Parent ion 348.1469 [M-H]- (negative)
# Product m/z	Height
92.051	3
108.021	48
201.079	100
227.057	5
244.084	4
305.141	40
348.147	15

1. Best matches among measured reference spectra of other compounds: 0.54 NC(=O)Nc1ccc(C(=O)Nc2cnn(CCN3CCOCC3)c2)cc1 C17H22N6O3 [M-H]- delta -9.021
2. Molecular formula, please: C19H19N5O2
3. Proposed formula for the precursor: C19H18N5O2-
4. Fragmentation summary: 305.141 C18H17N4O-, 244.084 C11H10N5O2-, 227.057 C11H7N4O2-, 201.079 C10H9N4O-, 108.021 C4H2N3O-, 92.051 C6H6N-
5. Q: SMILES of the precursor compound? NC(=O)Nc1cccc(C(=O)Nc2ccnn2CCc2ccccc2)c1
6. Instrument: Bruker timsTOF Pro 2
7. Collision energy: 20/40/60 eV combined
8. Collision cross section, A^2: 186.6
